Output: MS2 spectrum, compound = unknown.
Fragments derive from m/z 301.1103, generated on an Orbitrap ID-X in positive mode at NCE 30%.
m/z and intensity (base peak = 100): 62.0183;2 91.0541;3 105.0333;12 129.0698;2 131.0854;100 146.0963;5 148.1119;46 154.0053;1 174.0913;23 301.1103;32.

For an [M+H]+ ion, the uncharged species has mass 301.1103 - 1.0073 = 300.1030 Da.
Mass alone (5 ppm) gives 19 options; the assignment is C17H17ClN2O, error +0.3 ppm, RDBE 10.
Major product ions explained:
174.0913 C11H12NO+, loss of C6H6ClN
148.1119 C10H14N+, loss of C7H4ClNO
146.0963 C10H12N+, loss of C7H6ClNO
131.0854 C10H11+, loss of C7H7ClN2O
105.0333 C7H5O+, loss of C10H13ClN2
91.0541 C7H7+, loss of C10H11ClN2O; benzyl/tropylium
Parts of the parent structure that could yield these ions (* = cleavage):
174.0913 *C(=O)N1CCC(c2ccccc2)C1
148.1119 *N1CCC(c2ccccc2)C1
146.0963 *N1CCC(c2ccccc2)C1
131.0854 *CCC(C*)c1ccccc1
The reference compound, C1CN(C(=O)Nc2ccc(Cl)cc2)CC1c1ccccc1, has the formula C17H17ClN2O.
